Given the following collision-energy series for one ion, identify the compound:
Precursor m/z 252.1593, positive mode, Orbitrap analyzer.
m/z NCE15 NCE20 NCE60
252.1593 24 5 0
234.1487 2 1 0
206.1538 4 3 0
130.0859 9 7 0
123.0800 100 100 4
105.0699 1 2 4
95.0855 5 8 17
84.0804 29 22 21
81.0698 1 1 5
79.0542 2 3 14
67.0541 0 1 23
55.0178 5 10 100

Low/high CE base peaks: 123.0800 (C8H11O+) / 55.0178 (C3H3O+).
ADDUCT: [M+H]+
FRAGMENTS: 123.0800 C8H11O+, 95.0855 C7H11+, 84.0804 C5H10N+, 79.0542 C6H7+, 67.0541 C5H7+, 55.0178 C3H3O+
FORMULA: C14H21NO3
SMILES: O=C(NC1(C(=O)O)CCCC1)C1CC12CCCC2
